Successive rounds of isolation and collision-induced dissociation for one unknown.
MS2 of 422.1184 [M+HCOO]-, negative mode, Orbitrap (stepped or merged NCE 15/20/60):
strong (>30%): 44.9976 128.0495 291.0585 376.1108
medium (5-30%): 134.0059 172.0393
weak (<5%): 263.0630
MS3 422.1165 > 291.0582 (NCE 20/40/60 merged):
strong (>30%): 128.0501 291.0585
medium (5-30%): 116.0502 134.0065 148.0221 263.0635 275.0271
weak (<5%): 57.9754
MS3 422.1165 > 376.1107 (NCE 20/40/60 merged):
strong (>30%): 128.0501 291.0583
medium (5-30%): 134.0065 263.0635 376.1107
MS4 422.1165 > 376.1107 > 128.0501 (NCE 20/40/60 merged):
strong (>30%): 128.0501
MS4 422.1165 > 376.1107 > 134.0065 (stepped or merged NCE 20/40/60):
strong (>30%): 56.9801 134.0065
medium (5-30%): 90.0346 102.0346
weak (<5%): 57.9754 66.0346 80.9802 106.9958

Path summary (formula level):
C22H20N3O4S- -(C5H9NO3)-> C17H11N2OS-
C22H20N3O4S- -(CH2O2)-> C21H18N3O2S- -(C14H14N2O2)-> C7H4NS-
{"formula": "C21H19N3O2S", "smiles": "CC(C)NC(=O)Cn1cc(C(=O)c2cc3cccnc3s2)c2ccccc21"}
